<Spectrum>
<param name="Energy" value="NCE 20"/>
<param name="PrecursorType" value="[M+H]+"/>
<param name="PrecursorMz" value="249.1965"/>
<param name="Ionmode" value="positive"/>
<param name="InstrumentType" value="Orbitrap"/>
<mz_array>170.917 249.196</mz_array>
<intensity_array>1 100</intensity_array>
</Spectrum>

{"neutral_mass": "248.1889", "formula": "C15H24N2O", "rdbe": "5"}
